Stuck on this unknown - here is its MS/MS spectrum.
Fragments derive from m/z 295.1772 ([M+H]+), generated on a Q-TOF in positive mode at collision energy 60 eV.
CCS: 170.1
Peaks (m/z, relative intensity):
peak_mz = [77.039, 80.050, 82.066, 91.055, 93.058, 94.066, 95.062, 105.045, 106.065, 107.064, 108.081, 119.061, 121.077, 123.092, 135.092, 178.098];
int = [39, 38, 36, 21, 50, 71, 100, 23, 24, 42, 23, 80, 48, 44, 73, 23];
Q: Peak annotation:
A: 135.092 C8H11N2+; 119.061 C7H7N2+; 95.062 C5H7N2+; 94.066 C6H8N+; 93.058 C6H7N+
Q: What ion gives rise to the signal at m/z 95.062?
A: C5H7N2+
Q: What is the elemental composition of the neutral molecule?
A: C14H22N4O3
Q: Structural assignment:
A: Cn1ncc(C2CC2)c1CNC(=O)N1CC(O)CC1CO
